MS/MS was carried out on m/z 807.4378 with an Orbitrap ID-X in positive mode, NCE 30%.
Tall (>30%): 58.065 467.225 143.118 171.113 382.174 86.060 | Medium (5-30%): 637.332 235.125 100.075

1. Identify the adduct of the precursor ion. [M+H]+
2. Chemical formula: C42H56F2N8O6
3. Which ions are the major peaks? 467.225 C26H29F2N4O2+; 382.174 C22H22F2N3O+; 171.113 C8H15N2O2+; 143.118 C7H15N2O+; 58.065 C3H8N+
4. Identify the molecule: Birinapant
5. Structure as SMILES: CCC(NC(=O)C(C)NC)C(=O)N1CC(O)CC1Cc1c(-c2[nH]c3cc(F)ccc3c2CC2CC(O)CN2C(=O)C(CC)NC(=O)C(C)NC)[nH]c2cc(F)ccc12
